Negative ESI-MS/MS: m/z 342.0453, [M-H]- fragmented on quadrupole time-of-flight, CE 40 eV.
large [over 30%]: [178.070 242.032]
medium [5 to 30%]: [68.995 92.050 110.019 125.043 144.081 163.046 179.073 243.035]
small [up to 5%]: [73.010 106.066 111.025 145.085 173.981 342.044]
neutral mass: 343.0524
formula: C12H16F3NO3S2
fragments: 242.032 C10H12NO2S2-; 110.019 C6H6S-; 68.995 CF3-
smiles: C1CC(NS(=O)(=O)c2cc(C)sc2C)(C(F)(F)F)CCO1
name: 2,5-dimethyl-N-[4-(trifluoromethyl)oxan-4-yl]thiophene-3-sulfonamide
